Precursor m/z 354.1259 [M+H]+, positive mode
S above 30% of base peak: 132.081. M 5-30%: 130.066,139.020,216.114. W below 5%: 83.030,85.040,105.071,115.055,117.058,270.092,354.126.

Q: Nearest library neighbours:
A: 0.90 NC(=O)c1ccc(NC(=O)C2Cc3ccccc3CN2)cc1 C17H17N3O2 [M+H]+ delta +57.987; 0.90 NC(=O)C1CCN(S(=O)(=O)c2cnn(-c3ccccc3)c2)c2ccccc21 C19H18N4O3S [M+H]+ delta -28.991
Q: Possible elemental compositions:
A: C19H16FN3O3 (+3.0 ppm), C14H17ClFN7O (+5.4 ppm), C13H17FN7O2P (+5.9 ppm), C10H20ClN7O5 (-8.0 ppm), C17H16ClN7 (+8.6 ppm); 84 CHNOPSFCl formulas within 10 ppm
Q: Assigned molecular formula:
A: C19H16FN3O3
Q: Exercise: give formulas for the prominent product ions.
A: 216.114 C12H14N3O+, 139.020 C7H4FO2+, 117.058 C8H7N+, 115.055 C9H7+
Q: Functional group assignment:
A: amide; phenol; benzene ring; aryl fluoride
Q: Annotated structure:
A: Cc1nnc(C2Cc3ccccc3CN2C(=O)c2c(O)cccc2F)o1
Q: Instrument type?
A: Bruker timsTOF Pro 2
Q: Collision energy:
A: 20/40/60 eV combined
Q: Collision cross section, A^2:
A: 175.8
